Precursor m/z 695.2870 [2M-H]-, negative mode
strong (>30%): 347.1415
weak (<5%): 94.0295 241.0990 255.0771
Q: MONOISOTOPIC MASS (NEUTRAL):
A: 348.1474
Q: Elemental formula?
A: C21H20N2O3
Q: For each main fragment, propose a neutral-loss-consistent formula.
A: 347.1415 C21H19N2O3-; 255.0771 C14H11N2O3-; 94.0295 C5H4NO-
Q: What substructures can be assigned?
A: amide; benzene ring; pyridine
Q: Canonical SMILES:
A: c1cccc(COCc2cccc(CNC(=O)c3cc[nH]c(=O)c3)c2)c1
Q: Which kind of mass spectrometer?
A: Bruker timsTOF Pro 2
Q: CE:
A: 20/40/60 eV combined
Q: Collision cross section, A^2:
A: 256.5
